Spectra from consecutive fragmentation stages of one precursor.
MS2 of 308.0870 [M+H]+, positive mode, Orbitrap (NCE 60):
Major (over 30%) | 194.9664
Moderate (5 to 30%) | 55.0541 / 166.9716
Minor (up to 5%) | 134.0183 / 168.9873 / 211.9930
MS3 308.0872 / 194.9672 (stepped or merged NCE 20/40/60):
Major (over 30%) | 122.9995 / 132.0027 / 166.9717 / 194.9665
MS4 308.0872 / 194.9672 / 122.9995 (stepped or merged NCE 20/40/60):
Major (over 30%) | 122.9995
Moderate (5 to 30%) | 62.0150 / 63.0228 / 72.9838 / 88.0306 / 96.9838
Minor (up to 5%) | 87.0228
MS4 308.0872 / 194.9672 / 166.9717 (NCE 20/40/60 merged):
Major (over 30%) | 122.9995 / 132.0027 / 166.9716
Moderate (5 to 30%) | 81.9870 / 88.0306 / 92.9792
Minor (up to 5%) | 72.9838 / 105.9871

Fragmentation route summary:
C16H19ClNOS+, minus C7H15N gives C9H4ClOS+, minus CO gives C8H4ClS+
Formula	C16H18ClNOS
Name	1-[(3-chloro-1-benzothien-2-yl)carbonyl]-2,6-dimethylpiperidine
Smiles	c1ccc2sc(C(=O)N3C(C)CCCC3C)c(Cl)c2c1
